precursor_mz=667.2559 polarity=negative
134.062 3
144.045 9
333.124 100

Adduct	[2M-H]-
Formula	C20H18N2O3
Fragments	333.124 C20H17N2O3-, 144.045 C9H6NO-, 134.062 C8H8NO-
Groups	amide, benzene ring, pyridine
Smiles	Cc1cccc2c1OCCC2NC(=O)c1c[nH]c(=O)c2ccccc12
Instrument	Bruker timsTOF Pro 2
Collision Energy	20/40/60 eV combined
Ccs	270.1
